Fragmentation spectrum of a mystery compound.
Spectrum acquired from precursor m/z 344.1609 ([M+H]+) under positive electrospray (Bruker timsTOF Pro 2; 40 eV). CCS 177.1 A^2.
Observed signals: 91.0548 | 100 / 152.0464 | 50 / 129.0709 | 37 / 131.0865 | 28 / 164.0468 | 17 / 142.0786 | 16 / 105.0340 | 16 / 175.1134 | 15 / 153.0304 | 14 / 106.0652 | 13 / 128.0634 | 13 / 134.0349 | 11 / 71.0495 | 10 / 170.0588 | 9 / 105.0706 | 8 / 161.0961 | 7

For [M+H]+ the neutral molecule weighs 344.1609 - 1.0073 = 343.1536.
Candidates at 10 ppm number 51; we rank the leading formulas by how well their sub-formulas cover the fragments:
C11H21N9O2S -0.8 ppm, 100%
C18H21N3O4 +1.2 ppm, 100%
C15H22FN3O5 -2.1 ppm, 100%
C13H22ClN7O2 +3.7 ppm, 100%
C12H22N7O3P +4.2 ppm, 100%
Candidate C18H21N3O4 preferred (+1.2 ppm, RDBE 10); candidates such as C11H21N9O2S achieve the same coverage only with more heteroatom kinds.
What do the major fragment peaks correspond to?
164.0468 C7H6N3O2+, loss of C11H16O2
152.0464 C6H6N3O2+, loss of C12H16O2
142.0786 C11H10+, loss of C7H12N3O4
131.0865 C10H11+, loss of C8H11N3O4
129.0709 C10H9+, loss of C8H13N3O4
105.0340 C7H5O+, loss of C11H17N3O3
91.0548 C7H7+, loss of C11H15N3O4
Conclusion: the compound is Cn1ncc(C(=O)O)c1C(=O)NCC1(c2ccccc2)CCCCO1, formula C18H21N3O4.
WARNING: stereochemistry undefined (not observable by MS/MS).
